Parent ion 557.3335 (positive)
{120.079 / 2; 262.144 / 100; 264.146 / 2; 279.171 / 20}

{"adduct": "[2M+H]+", "neutral_mass": "278.1630", "formula": "C15H22N2O3", "fragments": "279.171 C15H23N2O3+; 262.144 C15H20NO3+", "groups": "amide, alcohol, primary amine, benzene ring", "smiles": "CC(N)c1ccc(NC(=O)C2(CO)CCOCC2)cc1", "instrument": "Bruker timsTOF Pro 2", "collision_energy": "20 eV", "ccs": "238.4"}
